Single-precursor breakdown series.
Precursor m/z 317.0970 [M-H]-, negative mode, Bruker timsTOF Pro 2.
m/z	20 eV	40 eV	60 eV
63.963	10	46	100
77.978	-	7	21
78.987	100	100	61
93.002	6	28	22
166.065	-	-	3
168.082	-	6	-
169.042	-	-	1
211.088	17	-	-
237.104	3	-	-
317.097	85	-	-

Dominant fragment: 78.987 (CH3O2S-) at low energy, 63.963 (O2S-) at high energy.
MS2 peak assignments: 211.088 C13H11N2O-, 93.002 C2H5O2S-, 78.987 CH3O2S-, 77.978 CH2O2S-, 63.963 O2S-
Molecular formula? C16H18N2O3S
Deduced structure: CS(=O)(=O)CCNC(=O)c1cc(C2CC2)nc2ccccc12
Identified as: 2-cyclopropyl-N-(2-methanesulfonylethyl)quinoline-4-carboxamide
